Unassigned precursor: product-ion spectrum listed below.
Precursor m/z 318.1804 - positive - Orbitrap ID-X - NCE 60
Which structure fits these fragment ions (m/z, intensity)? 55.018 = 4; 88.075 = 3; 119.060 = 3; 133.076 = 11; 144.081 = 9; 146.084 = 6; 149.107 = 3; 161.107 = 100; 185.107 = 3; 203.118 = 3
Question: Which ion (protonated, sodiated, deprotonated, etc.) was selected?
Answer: [M+H]+
Question: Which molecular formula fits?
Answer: C17H23N3O3
Question: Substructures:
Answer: amide; lactam; aniline nitrogen; benzene ring; morpholine
Question: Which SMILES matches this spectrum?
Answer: CC1(C)Nc2ccccc2N(CCC(=O)N2CCOCC2)C1=O
